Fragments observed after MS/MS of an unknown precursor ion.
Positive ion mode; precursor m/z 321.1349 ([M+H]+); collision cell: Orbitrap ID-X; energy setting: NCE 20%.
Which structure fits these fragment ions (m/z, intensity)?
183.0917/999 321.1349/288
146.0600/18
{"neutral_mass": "320.1273", "fragments": "183.0917 C12H11N2+", "formula": "C18H16N4O2", "groups": "amide; benzene ring; pyridine", "smiles": "NC(=O)c1cc(OC2CN(c3ccc4ccccc4n3)C2)ccn1", "name": "4-{[1-(quinolin-2-yl)azetidin-3-yl]oxy}pyridine-2-carboxamide"}
